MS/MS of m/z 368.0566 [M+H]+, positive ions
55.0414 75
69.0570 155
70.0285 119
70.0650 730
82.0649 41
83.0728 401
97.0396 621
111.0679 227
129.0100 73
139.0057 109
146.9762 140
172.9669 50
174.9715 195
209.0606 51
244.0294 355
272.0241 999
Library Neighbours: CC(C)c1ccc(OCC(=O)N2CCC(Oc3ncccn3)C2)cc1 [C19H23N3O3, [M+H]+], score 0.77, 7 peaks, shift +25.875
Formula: C16H15Cl2N3O3
Fragments: 272.0241 C12H12Cl2NO2+; 244.0294 C11H12Cl2NO+; 97.0396 C4H5N2O+; 83.0728 C5H9N+; 70.0650 C4H8N+
Rdbe: 10
Smiles: O=C(COc1ccc(Cl)cc1Cl)N1CCC(Oc2ccncn2)C1
Instrument: Orbitrap ID-X
Collision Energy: stepped or merged NCE 20/30/60
